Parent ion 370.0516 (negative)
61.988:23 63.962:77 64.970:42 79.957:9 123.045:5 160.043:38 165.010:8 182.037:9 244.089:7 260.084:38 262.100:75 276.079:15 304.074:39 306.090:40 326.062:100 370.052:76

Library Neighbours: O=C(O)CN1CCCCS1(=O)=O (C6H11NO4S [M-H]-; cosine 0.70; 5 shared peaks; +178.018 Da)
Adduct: [M-H]-
Formula: C16H18ClNO5S
Fragments: 326.062 C15H17ClNO3S-; 262.100 C15H17ClNO-; 63.962 O2S-
Groups: carboxylic acid, amide, sulfone, benzene ring, aryl chloride
Smiles: O=C(O)C1CCS(=O)(=O)C12CN(C(=O)CCc1ccccc1Cl)C2
Instrument: Orbitrap ID-X
Collision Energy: 20% (normalized)
